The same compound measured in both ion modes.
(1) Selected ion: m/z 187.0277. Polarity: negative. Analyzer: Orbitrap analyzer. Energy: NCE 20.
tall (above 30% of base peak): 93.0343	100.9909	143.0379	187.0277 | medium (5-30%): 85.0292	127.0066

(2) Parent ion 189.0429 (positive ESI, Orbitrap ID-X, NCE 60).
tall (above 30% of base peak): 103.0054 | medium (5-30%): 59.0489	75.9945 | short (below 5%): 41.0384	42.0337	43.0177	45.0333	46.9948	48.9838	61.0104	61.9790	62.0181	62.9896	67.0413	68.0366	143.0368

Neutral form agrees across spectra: 188.0350 from 187.0277 as [M-H]-, 188.0356 from 189.0429 as [M+H]+.
{"formula": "C7H9ClN2O2", "fragments": "from the [M-H]- precursor, 143.0379 C6H8ClN2-, 127.0066 C5H4ClN2-, 100.9909 C3H2ClN2-, 85.0292 C4H5O2-", "name": "2-(4-chloro-1H-pyrazol-1-yl)-2-methylpropanoic acid", "smiles": "CC(C)(C(=O)O)n1cc(Cl)cn1"}
